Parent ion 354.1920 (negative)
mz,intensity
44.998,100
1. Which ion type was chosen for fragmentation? [M+HCOO]-
2. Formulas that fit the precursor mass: C17H27NO4 (-0.7 ppm), C10H27N7O2S (-2.9 ppm), C18H28FNS (+3.7 ppm); 8 CHNOPSFCl formulas within 5 ppm
3. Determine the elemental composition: C17H27NO4
4. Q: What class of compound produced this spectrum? Tetralins
5. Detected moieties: alcohol; secondary amine; benzene ring
6. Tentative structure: CC(C)(C)NCC(O)COc1cccc2c1CC(O)C(O)C2
7. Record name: nadolol
8. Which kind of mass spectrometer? Orbitrap ID-X
9. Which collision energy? NCE 20%
